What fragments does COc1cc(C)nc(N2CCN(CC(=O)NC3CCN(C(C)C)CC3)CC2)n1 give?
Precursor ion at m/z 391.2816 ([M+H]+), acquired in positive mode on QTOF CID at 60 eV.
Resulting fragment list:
166.0982 (999, C8H12N3O+), 192.1141 (990, C10H14N3O+), 140.0829 (167, C6H10N3O+), 123.0561 (154, C6H7N2O+), 109.0767 (101, C6H9N2+), 110.0607 (76, C6H8NO+), 82.0660 (74, C5H8N+), 164.0827 (66, C8H10N3O+), 151.0750 (66), 149.0594 (54), 152.0832 (50, C7H10N3O+), 221.1399 (50, C11H17N4O+)
